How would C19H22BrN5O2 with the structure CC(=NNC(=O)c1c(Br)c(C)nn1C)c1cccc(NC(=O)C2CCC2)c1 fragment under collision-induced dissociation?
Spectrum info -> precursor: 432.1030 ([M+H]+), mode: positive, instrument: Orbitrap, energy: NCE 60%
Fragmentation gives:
BIG PEAKS (over 30%): 55.0540; 174.9865; 187.0865; 200.9657. MID-SIZE PEAKS (5 to 30%): 83.0488; 92.0492; 95.0601; 96.0679; 110.0598; 118.0649; 131.0727; 131.9441; 133.0759; 146.0597; 176.0818; 215.1181.
